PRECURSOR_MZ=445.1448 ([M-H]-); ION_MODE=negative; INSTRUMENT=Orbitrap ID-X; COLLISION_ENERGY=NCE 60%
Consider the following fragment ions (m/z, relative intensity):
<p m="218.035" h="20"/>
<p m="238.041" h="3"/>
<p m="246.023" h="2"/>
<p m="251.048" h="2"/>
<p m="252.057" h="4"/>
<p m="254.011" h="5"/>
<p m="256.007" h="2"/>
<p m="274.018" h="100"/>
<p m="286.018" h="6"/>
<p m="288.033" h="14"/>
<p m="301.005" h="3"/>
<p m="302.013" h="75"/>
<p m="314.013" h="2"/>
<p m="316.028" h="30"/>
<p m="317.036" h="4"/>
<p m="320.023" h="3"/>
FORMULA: C22H24ClFN4O3
PRECURSOR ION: C22H23ClFN4O3-
RDBE: 12
CLASS: Benzodiazines
SMILES: COc1cc2ncnc(Nc3ccc(F)c(Cl)c3)c2cc1OCCCN1CCOCC1
NAME: Gefitinib
